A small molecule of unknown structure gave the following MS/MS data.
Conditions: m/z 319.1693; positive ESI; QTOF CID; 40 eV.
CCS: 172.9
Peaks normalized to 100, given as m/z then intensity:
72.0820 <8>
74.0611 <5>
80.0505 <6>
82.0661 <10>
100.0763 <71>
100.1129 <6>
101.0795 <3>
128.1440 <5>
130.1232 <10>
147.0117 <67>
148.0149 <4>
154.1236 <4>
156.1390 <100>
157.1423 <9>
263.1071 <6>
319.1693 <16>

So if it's [M+H]+, the molecule itself is 319.1693 - 1.0073 = 318.1620 Da.
Mass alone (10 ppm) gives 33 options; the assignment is C14H26N2O4S, error +2.2 ppm, RDBE 3.
Candidate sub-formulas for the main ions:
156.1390 C9H18NO+, loss of C5H9NO3S
147.0117 C5H7O3S+, loss of C9H20N2O
130.1232 C7H16NO+, loss of C7H11NO3S
100.1129 C6H14N+, loss of C8H13NO4S
100.0763 C5H10NO+, loss of C9H17NO3S; methylene-morpholinium
82.0661 C5H8N+, loss of C9H19NO4S
72.0820 C4H10N+, loss of C10H17NO4S
Substructures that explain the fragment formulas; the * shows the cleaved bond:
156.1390 *CC1CN(CC(C)C)CCO1
147.0117 *C(=O)C1(S(C)(=O)=O)CC1
130.1232 *CN(CCO*)CC(C)C
72.0820 *N(*)CC(C)C
The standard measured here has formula C14H26N2O4S and structure C1C(CNC(=O)C2(S(C)(=O)=O)CC2)OCCN1CC(C)C.
